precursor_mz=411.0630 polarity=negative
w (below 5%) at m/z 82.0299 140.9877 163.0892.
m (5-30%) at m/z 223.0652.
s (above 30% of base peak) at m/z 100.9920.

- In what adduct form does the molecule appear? [M+HCOO]-
- Formula: C16H16Cl2N4O2
- Neutral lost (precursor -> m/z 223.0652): C6H5ClN2O3
- What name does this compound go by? 4-[2-(4-chloro-1H-pyrazol-1-yl)acetyl]-1-[(4-chlorophenyl)methyl]piperazin-2-one
- Write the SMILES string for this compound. O=C(Cn1cc(Cl)cn1)N1CCN(Cc2ccc(Cl)cc2)C(=O)C1
- Instrument: Bruker timsTOF Pro 2
- CE: 60 eV
- CCS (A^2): 195.7
